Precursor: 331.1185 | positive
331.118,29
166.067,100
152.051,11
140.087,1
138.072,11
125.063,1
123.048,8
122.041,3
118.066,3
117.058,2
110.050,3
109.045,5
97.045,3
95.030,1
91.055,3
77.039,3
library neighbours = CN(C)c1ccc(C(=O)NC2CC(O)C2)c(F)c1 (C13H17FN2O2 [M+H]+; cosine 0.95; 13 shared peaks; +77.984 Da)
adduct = [M+H]+
formula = C14H14F4N4O
fragments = 166.067 C9H9FNO+; 152.051 C8H7FNO+; 138.072 C8H9FN+; 109.045 C7H6F+; 97.045 C6H6F+
diagnostic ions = 109.045 = fluorobenzyl
rdbe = 8
smiles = c1(C(=O)Nc2cnn(CC(F)(F)F)c2)ccc(N(C)C)c(F)c1
instrument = Bruker timsTOF Pro 2
collision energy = 20/40/60 eV combined
